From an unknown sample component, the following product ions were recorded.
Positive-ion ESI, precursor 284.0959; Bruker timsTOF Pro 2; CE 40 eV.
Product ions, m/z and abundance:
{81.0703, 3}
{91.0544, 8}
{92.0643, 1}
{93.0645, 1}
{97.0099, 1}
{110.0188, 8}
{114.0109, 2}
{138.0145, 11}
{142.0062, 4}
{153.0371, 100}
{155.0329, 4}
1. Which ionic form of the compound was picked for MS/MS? [M+H]+
2. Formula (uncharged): C13H17NO4S
3. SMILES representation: CCc1sc(C(=O)N2CCOCC2C(=O)O)cc1C
